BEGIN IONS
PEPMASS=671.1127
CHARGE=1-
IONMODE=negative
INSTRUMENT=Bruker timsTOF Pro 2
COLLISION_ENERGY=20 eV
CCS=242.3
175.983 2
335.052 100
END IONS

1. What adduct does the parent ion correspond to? [2M-H]-
2. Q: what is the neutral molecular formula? C15H16N2O3S2
3. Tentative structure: CNS(=O)(=O)c1csc(C(=O)NC2(c3ccccc3)CC2)c1
